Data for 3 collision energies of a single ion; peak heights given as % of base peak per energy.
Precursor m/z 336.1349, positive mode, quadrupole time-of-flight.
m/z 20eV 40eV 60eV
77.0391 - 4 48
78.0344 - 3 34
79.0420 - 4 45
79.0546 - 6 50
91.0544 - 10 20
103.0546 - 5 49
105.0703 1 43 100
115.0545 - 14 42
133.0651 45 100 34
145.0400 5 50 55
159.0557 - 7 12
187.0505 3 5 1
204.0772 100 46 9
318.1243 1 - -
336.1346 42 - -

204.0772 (C10H10N3O2+) rules the low-energy spectrum, and 105.0703 (C8H9+) rules the high-energy one.
adduct	[M+H]+
formula	C19H17N3O3
smiles	Cc1onc(-c2cccnc2)c1C(=O)NC1c2ccccc2CC1O
